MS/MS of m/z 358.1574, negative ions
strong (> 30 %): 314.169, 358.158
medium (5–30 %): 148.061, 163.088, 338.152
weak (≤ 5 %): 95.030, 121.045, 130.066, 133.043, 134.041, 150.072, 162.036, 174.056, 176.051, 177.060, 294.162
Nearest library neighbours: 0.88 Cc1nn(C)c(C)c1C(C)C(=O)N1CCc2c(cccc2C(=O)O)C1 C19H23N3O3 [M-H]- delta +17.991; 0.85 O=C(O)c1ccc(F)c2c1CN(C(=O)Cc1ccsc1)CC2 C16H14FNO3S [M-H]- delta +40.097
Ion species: [M-H]-
Which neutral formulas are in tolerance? C13H30ClN3O4S (+0.3 ppm), C19H22FN3O3 (+0.4 ppm), C14H25N5O4S (+5.4 ppm); 63 CHNOPSFCl formulas within 10 ppm
Determine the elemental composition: C19H22FN3O3
Main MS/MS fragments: 338.152 C19H20N3O3-; 314.169 C18H21FN3O-; 163.088 C9H11N2O-
Key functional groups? carboxylic acid, amide, benzene ring, pyrazole, aryl fluoride
Structure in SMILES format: Cc1nn(C)c(C)c1C(C)C(=O)N1CCc2c(F)ccc(C(=O)O)c2C1
MS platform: Bruker timsTOF Pro 2
Collision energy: 20/40/60 eV combined
CCS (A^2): 177.6
